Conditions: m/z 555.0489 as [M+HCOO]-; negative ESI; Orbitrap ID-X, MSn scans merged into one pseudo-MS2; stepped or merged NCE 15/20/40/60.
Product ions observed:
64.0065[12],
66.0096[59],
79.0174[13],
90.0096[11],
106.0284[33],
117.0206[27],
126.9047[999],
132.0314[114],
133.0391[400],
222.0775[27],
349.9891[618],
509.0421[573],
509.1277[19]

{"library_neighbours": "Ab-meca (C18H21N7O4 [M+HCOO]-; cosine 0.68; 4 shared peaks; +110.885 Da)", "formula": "C18H19IN6O4", "groups": "amide; alcohol; benzene ring; imidazole; pyrimidine", "smiles": "CNC(=O)C1OC(n2cnc3c(NCc4cccc(I)c4)ncnc32)C(O)C1O", "name": "Ib-meca"}
